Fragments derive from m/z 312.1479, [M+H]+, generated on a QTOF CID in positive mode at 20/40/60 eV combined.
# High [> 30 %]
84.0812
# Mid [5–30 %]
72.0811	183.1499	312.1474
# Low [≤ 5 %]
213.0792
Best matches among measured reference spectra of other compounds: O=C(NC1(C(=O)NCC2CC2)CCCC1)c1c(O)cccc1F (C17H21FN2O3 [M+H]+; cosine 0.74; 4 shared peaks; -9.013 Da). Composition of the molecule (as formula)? C15H22ClN3O2. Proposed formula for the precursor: C15H23ClN3O2+. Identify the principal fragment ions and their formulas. 183.1499 C10H19N2O+; 84.0812 C5H10N+; 72.0811 C4H10N+. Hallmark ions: 84.0812 = tetrahydropyridinium (piperidine type). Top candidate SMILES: CCCC(N)C(=O)N1CCCC(Oc2ccc(Cl)cn2)C1.
